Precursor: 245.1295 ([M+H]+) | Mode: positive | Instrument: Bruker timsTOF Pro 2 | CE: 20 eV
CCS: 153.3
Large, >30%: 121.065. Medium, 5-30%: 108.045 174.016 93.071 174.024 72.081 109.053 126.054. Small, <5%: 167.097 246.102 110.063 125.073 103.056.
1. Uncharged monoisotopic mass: 244.1212
2. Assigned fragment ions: 125.073 C6H9N2O+; 121.065 C8H9O+; 110.063 C6H8NO+; 109.053 C6H7NO+; 108.045 C6H6NO+; 93.071 C7H9+; 72.081 C4H10N+
3. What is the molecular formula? C14H16N2O2
4. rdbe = 8
5. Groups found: amide; furan
6. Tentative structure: Cn1cccc1C(=O)NC1CCCc2occc21
